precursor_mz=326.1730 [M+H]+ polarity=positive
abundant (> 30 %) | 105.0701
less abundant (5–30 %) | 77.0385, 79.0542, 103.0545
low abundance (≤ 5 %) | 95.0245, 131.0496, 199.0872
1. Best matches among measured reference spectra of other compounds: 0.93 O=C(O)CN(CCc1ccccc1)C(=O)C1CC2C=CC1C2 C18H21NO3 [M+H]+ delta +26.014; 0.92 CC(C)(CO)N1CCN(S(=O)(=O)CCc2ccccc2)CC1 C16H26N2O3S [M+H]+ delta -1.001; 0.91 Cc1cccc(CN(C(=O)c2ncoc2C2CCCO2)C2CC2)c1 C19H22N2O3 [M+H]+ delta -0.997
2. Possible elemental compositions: C13H28FN3OS2 (-0.2 ppm), C16H19N7O (+1.9 ppm), C15H32ClNS2 (-2.3 ppm), C14H24N5O2P (-3.2 ppm); 33 CHNOPSFCl formulas within 10 ppm
3. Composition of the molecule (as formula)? C16H19N7O
4. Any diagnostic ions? 77.0385 = phenyl
5. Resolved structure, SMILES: CC(NC(=O)c1ccn(CCc2ccccc2)n1)c1nnnn1C
6. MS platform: Bruker timsTOF Pro 2
7. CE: 60 eV
8. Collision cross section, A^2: 178.3
